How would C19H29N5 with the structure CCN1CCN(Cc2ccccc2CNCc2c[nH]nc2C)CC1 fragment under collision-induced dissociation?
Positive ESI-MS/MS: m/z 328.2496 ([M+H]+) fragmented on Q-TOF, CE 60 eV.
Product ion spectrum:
[77.0385, 15] [C6H5+]
[79.0541, 12] [C6H7+]
[91.0545, 11] [C7H7+]
[93.0702, 20] [C7H9+]
[95.0609, 88] [C5H7N2+]
[105.0703, 100] [C8H9+]
[120.0811, 26] [C8H10N+]
[146.0974, 13] [C10H12N+]
CCS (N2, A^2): 178.2
